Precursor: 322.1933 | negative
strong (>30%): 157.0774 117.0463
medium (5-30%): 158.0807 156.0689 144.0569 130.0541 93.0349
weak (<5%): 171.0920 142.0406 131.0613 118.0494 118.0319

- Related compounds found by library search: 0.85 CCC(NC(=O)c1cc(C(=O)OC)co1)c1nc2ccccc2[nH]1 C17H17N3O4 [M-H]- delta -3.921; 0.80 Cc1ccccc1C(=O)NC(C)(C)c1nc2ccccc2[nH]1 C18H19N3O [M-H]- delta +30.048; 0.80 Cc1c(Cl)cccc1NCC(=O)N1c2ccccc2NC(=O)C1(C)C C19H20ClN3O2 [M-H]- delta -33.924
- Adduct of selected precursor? [M-H]-
- Write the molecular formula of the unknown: C20H25N3O
- MS2 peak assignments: 157.0774 C10H9N2-; 156.0689 C10H8N2-; 144.0569 C8H6N3-; 130.0541 C8H6N2-; 117.0463 C7H5N2-
- State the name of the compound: [1-(1H-1,3-benzodiazol-2-yl)-2-methylpropyl][1-(2-methoxyphenyl)ethyl]amine
- SMILES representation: COc1ccccc1C(C)NC(c1nc2ccccc2[nH]1)C(C)C
- Instrument: Bruker timsTOF Pro 2
- Collision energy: 60 eV
- Collision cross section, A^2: 180.9
